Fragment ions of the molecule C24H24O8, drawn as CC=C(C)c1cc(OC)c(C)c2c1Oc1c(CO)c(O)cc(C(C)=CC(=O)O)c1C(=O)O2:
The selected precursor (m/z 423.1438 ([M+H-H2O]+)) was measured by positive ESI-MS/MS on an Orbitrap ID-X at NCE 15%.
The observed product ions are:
5–30 %:
377.1392; 423.1449
> 30 %:
405.1335; 361.1434
